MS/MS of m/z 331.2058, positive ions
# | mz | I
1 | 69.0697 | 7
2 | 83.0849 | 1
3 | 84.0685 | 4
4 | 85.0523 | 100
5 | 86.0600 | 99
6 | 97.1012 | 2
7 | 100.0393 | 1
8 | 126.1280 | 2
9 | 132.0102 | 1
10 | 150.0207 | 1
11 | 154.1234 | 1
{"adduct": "[M+H]+", "neutral_mass": "330.1977", "formula": "C16H30N2O3S", "fragments": "86.0600 C4H8NO+, 85.0523 C4H7NO+, 84.0685 C4H8N2+, 69.0697 C5H9+", "smiles": "O=C(CS(=O)(=O)C1CCCC1)NCCNC1CCCCCC1", "instrument": "Bruker timsTOF Pro 2", "collision_energy": "60 eV", "ccs": "179.2"}
